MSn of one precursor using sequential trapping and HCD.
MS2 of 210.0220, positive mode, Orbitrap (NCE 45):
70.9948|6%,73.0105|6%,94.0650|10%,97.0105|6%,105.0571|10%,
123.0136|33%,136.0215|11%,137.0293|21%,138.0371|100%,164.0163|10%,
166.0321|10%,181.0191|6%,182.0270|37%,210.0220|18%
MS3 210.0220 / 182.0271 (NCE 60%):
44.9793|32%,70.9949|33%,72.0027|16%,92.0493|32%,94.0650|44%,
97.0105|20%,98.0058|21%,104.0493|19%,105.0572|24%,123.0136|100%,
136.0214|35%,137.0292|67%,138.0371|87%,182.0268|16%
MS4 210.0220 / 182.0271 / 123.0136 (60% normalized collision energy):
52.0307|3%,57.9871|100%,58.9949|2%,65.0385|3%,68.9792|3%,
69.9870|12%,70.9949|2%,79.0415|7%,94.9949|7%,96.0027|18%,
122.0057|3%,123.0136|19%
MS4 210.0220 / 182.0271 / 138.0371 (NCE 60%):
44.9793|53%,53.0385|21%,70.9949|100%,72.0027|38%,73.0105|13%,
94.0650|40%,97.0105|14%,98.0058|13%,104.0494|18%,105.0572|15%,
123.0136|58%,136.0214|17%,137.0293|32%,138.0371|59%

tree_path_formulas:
C9H8NO3S+, minus CO gives C8H8NO2S+, minus C2H3O2 gives C6H5NS+
C9H8NO3S+, minus CO gives C8H8NO2S+, minus CO2 gives C7H8NS+
Which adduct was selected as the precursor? [M+H]+. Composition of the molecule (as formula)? C9H7NO3S. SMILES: c1coc(-c2nc(C(=O)O)c(C)s2)c1.
